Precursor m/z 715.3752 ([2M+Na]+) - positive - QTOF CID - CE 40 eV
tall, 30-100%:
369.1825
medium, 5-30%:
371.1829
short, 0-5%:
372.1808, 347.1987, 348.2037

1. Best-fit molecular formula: C16H30N2O4S
2. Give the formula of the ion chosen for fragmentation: C32H60N4NaO8S2+
